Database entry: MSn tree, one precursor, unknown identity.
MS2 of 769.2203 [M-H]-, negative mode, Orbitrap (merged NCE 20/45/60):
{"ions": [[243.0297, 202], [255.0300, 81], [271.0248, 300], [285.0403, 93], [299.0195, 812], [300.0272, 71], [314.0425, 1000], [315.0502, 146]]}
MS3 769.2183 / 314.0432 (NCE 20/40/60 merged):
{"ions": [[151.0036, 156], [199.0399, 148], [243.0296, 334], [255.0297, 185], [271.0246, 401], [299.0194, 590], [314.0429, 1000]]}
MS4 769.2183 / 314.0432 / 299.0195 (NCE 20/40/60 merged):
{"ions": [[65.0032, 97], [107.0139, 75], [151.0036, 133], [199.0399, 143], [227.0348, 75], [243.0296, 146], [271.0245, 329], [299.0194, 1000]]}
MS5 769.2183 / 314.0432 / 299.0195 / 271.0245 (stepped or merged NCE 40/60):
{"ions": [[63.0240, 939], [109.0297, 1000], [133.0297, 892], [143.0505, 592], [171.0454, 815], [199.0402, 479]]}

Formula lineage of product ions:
C34H41O20-, minus C18H31O13 gives C16H10O7-, minus CH3 gives C15H7O7-, minus CO gives C14H7O6-
Q: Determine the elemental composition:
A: C34H42O20
Q: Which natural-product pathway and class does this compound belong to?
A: Shikimates and Phenylpropanoids; Flavonoids
Q: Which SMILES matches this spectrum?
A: COc1cc(-c2oc3cc(O)cc(O)c3c(=O)c2OC2OC(COC3OC(C)C(O)C(O)C3O)C(O)C(O)C2OC2OC(C)C(O)C(O)C2O)ccc1O
Q: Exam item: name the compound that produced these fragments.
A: Typhaneoside
